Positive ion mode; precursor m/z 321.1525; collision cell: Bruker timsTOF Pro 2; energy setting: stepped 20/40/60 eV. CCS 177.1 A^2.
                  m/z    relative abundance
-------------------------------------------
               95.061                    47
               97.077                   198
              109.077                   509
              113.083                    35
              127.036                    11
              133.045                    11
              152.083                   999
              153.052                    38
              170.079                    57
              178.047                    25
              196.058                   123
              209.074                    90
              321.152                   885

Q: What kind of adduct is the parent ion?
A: [M+H]+
Q: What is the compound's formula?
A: C16H18F2N4O
Q: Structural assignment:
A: Cc1cc(CNC(=O)N2CCc3c(F)ccc(F)c3C2)n(C)n1
